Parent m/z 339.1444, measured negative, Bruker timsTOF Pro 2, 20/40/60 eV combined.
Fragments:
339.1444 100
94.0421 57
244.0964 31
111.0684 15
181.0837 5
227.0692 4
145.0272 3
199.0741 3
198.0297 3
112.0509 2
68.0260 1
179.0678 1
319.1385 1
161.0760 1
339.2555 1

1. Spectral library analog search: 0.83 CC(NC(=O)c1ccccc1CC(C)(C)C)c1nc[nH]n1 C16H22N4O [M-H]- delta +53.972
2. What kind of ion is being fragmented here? [M-H]-
3. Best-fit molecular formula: C16H19F3N4O
4. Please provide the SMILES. CCC(Cc1ccc(C(F)(F)F)cc1)C(=O)NC(C)c1nc[nH]n1
